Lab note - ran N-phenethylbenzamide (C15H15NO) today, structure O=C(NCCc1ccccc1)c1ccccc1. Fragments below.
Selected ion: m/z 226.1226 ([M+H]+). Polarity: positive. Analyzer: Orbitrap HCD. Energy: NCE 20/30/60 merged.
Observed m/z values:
105.0332   100 "C7H5O+", 105.0695   50 "C8H9+", 95.0488   24, 226.1229   18 "C15H16NO+",
79.0539   16 "C6H7+", 103.0539   10 "C8H7+", 77.0383   4 "C6H5+", 53.0384   2
